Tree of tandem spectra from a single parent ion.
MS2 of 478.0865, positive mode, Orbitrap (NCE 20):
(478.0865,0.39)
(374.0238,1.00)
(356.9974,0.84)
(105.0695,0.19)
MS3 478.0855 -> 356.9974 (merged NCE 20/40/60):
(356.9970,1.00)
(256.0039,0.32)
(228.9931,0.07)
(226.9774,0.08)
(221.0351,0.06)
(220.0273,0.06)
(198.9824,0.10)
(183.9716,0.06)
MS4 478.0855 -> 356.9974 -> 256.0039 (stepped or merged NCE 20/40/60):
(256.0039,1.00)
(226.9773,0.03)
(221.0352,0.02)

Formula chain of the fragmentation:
C21H22Cl2N5O2S+ -(C8H11N)-> C13H11Cl2N4O2S+
Adduct: [M+H]+. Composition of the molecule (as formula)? C21H21Cl2N5O2S. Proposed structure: CC(NC(=O)CSc1nnc(CC(=O)Nc2ccc(Cl)c(Cl)c2)n1C)c1ccccc1.
